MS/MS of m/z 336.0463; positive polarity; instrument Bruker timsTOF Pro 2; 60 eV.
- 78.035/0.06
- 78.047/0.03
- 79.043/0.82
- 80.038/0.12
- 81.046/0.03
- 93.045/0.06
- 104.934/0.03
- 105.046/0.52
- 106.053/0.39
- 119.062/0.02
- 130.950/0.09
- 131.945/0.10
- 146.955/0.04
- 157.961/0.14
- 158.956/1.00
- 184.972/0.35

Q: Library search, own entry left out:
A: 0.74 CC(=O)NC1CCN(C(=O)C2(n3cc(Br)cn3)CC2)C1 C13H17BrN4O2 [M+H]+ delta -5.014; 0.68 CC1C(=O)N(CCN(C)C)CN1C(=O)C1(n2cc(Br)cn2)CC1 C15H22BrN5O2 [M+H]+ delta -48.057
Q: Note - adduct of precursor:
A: [M+H]+
Q: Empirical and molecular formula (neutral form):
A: C13H14BrN5O
Q: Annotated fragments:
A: 184.972 C6H6BrN2+; 158.956 C4H4BrN2+; 106.053 C6H6N2+; 105.046 C6H5N2+; 79.043 C5H5N+
Q: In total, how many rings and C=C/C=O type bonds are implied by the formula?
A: 9
Q: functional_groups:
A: amide; pyrazole; aryl bromide
Q: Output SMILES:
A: C(=O)(N(C)Cc1cnccn1)C1(n2cc(Br)cn2)CC1
